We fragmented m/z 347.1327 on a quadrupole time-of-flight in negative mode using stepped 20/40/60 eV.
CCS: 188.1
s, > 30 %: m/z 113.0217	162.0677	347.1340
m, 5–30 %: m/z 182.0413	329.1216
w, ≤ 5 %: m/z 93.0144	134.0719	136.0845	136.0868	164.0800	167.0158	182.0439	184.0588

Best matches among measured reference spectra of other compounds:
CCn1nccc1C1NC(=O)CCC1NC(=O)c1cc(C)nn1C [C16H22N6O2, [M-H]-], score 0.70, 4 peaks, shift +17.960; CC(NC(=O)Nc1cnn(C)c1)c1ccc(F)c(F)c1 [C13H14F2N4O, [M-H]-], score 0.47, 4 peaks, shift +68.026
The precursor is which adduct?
[M-H]-
What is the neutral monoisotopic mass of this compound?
348.1398
Formulas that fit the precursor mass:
C17H18F2N4O2 (+0.6 ppm), C12H24N6O2S2 (-0.7 ppm), C13H25N4O3PS (+4.2 ppm), C17H27ClFO2P (-6.2 ppm); 74 CHNOPSFCl formulas within 10 ppm
Give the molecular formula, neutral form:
C17H18F2N4O2
Major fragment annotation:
329.1216 C17H15F2N4O-, 182.0439 C9H6F2NO-, 162.0677 C8H8N3O-, 136.0868 C7H10N3-, 113.0217 C6H3F2-
Structure, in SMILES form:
C(=O)(NC(C)c1ccc(F)c(F)c1)C(=O)NC1CCc2[nH]ncc2C1
Known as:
N'-[1-(3,4-difluorophenyl)ethyl]-N-(4,5,6,7-tetrahydro-1H-indazol-5-yl)ethanediamide
